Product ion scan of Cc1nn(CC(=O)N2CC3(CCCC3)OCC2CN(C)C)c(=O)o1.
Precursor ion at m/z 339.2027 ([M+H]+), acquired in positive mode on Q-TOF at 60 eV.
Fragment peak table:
182.118	100	C10H16NO2+
81.070	50	C6H9+
97.040	40	C4H5N2O+
79.054	33	C6H7+
138.080	31	C7H10N2O+
124.112	23	C8H14N+
91.055	18	C7H7+
250.156	18	C13H20N3O2+
152.108	16	C9H14NO+
84.045	16	C4H6NO+
122.097	15	C8H12N+
77.038	13	C6H5+
154.124	12	C9H16NO+
113.035	11	C4H5N2O2+
93.070	9	C7H9+
94.066	9	C6H8N+
Collision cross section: 176.3
